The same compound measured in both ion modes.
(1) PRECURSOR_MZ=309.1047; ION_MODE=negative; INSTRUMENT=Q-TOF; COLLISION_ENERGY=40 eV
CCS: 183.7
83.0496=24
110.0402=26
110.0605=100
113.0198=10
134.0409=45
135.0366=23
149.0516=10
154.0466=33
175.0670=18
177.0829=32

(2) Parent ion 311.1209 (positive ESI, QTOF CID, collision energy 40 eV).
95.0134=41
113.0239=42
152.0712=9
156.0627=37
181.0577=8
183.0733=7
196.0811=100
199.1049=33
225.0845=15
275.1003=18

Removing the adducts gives 310.1120 from 309.1047 as [M-H]-, 310.1136 from 311.1209 as [M+H]+.
1. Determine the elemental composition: C15H16F2N2O3
2. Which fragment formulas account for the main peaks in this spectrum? from the [M-H]- precursor, 177.0829 C10H10FN2-; 154.0466 C8H6F2N-; 134.0409 C8H5FN-; 110.0605 C6H8NO-; 110.0402 C6H5FN-
3. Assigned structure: O=C(O)C1(C(=O)N2CCN(c3cc(F)ccc3F)CC2)CC1
